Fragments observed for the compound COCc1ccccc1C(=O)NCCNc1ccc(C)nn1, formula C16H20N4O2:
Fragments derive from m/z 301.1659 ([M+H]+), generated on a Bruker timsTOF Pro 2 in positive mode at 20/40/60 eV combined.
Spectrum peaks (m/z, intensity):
{91.0553, 493} C7H7+
{93.0457, 22} C5H5N2+
{95.0612, 21} C5H7N2+
{109.0767, 26}
{110.0725, 96} C5H8N3+
{119.0503, 329} C8H7O+
{132.0452, 75} C8H6NO+
{136.0877, 999} C7H10N3+
{149.0605, 840} C9H9O2+
{160.0766, 216} C10H10NO+
{167.1299, 42}
{192.1027, 87} C11H14NO2+
{226.0984, 108} C13H12N3O+
{251.1299, 26} C15H15N4+
{269.1406, 315} C15H17N4O+
{283.1561, 45} C16H19N4O+
{301.1662, 548} C16H21N4O2+
